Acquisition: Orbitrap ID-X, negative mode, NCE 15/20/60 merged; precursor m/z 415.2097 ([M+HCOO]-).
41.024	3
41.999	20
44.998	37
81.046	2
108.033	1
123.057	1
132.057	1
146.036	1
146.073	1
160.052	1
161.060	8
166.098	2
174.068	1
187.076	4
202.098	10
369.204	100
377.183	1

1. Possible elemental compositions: C19H26N6O2 (-0.6 ppm), C16H35O7P (-1.5 ppm), C27H27F (+4.9 ppm); 26 CHNOPSFCl formulas within 5 ppm
2. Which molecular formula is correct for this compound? C19H26N6O2
3. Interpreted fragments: 369.204 C19H25N6O2-; 202.098 C11H12N3O-; 41.999 CNO-
4. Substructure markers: 41.999 = cyanate
5. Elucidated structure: Cc1nn(C)c(C)c1CC(=O)NC1CC(=O)N(C2CC2)C1c1ccnn1C
